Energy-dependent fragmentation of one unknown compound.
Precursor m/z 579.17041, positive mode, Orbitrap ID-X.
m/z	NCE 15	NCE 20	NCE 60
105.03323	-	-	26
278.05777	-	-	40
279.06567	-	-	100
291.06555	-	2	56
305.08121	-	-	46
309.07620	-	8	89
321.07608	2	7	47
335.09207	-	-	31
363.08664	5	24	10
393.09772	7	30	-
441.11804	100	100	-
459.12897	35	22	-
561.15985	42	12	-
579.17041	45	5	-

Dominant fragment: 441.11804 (C23H21O9+) at low energy, 279.06567 (C17H11O4+) at high energy.
Q: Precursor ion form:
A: [M+H]+
Q: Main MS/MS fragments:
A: 561.15985 C27H29O13+, 459.12897 C23H23O10+, 441.11804 C23H21O9+, 393.09772 C22H17O7+, 363.08664 C21H15O6+, 335.09207 C20H15O5+, 321.07608 C19H13O5+, 309.07620 C18H13O5+
Q: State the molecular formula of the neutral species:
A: C27H30O14
Q: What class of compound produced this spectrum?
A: Flavonoid glycosides
Q: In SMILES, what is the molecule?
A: O=c1cc(-c2ccccc2)oc2c(C3OC(CO)C(O)C(O)C3O)c(O)c(C3OC(CO)C(O)C(O)C3O)c(O)c12
Q: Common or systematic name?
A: chrisin-6,8-C-glycoside
